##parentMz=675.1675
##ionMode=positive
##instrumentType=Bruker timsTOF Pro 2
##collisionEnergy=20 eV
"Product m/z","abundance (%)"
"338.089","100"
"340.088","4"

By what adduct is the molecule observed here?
[2M+H]+
Mass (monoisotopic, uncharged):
337.0806
Identify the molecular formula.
C16H19NO3S2
Which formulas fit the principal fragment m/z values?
338.089 C16H20NO3S2+
